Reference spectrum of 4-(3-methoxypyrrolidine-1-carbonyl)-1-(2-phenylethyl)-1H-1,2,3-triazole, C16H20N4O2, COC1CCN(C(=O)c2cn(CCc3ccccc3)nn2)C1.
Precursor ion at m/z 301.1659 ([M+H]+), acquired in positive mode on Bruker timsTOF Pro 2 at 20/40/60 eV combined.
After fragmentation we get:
105.070/1.00 C8H9+,174.092/0.53,77.038/0.18 C6H5+,100.040/0.17 C4H6NO2+,79.054/0.17 C6H7+,103.054/0.15 C8H7+,273.161/0.15,128.070/0.13 C6H10NO2+,245.165/0.09,301.167/0.09 C16H21N4O2+,172.076/0.08,144.081/0.05
CCS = 166.5
